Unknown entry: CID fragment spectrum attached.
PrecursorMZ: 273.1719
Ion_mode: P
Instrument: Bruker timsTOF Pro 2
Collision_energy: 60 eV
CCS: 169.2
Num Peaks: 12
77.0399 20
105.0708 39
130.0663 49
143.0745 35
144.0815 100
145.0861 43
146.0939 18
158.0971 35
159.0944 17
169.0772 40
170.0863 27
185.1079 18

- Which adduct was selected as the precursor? [M+H]+
- Which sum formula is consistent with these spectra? C15H20N4O
- Structure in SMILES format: Cc1cc(C)cc(-n2nc(NC(C)C(N)=O)cc2C)c1
